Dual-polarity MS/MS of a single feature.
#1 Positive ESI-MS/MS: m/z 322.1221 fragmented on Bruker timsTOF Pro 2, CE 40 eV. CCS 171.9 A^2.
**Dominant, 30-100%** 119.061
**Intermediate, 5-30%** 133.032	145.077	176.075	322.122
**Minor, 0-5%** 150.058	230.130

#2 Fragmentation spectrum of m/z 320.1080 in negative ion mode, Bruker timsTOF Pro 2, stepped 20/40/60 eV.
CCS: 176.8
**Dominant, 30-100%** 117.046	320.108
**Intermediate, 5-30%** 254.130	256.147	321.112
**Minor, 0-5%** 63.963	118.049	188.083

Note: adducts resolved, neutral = 321.1148 from 322.1221 as [M+H]+; 321.1153 from 320.1080 as [M-H]-.
{"formula": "C15H19N3O3S", "fragments": "from the [M-H]- precursor, 256.147 C15H18N3O-; 254.130 C15H16N3O-; 188.083 C10H10N3O-; 117.046 C7H5N2-; 63.963 O2S-", "smiles": "CC(C(=O)NCC1CCS(=O)(=O)C1)n1cnc2ccccc21"}
